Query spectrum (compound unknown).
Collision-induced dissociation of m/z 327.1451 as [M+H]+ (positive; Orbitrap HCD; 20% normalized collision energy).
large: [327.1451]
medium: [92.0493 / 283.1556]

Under [M+H]+, neutral M equals 327.1451 - 1.0073 = 326.1378 Da.
23 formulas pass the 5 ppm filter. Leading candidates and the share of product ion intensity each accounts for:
C17H18N4O3 -0.2 ppm, 100%
C13H22F3N2O2P +2.2 ppm, 100%
C11H19N8O2P +3.0 ppm, 100%
C14H19FN4O4 -3.7 ppm, 100%
Candidate C17H18N4O3 preferred (-0.2 ppm, RDBE 11); candidates such as C11H19N8O2P achieve the same coverage only with more heteroatom kinds.
Fragment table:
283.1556 C16H19N4O+, loss of carbon dioxide (CO2)
92.0493 C6H6N+, loss of C11H13N3O3
Structural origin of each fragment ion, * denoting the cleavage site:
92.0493 *Cc1cccnc1
Verdict: O=C(NCc1ccnc(N2CCCC2=O)c1)OCc1cccnc1 (formula C17H18N4O3).
